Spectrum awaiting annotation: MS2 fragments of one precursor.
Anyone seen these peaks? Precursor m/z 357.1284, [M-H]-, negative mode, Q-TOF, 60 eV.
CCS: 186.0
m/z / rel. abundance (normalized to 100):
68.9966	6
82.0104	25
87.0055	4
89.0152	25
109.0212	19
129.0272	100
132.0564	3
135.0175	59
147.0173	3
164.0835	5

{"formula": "C14H17F3N6O2", "groups": "amide; methoxy; pyrazole; trifluoromethyl", "smiles": "COCc1nc2n(n1)CC(NC(=O)Cn1ccc(C(F)(F)F)n1)CC2"}
